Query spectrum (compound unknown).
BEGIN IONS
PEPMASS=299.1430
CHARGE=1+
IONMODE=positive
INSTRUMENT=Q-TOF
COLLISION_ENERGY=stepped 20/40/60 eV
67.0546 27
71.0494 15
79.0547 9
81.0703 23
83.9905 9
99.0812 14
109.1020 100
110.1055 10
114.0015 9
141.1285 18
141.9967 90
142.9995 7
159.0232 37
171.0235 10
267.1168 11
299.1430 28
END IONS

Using [M+H]+, the arithmetic 299.1430 - 1.0073 gives 298.1357 Da for M.
For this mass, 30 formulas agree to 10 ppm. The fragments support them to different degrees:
C12H16F2N6O +1.2 ppm, 91%
C14H22N2O3S +2.0 ppm, 95%
C9H23ClN6OS +4.9 ppm, 89%
C11H20F2N2O5 +5.7 ppm, 93%
While C14H22N2O3S and C11H20F2N2O5 explain an equal share of the peaks, the assignment goes to C14H22N2O3S (+2.0 ppm, RDBE 5).
Key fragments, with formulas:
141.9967 C5H4NO2S+, loss of C9H19NO
141.1285 C9H17O+, loss of C5H6N2O2S
109.1020 C8H13+, loss of C6H10N2O3S
99.0812 C6H11O+, loss of C8H12N2O2S
81.0703 C6H9+, loss of C8H14N2O3S
71.0494 C4H7O+, loss of C10H16N2O2S
67.0546 C5H7+, loss of C9H16N2O3S
Solution: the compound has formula C14H22N2O3S and SMILES CCC1(CC)C(NC(=O)c2csc(CO)n2)CC1OC.
Mirror-image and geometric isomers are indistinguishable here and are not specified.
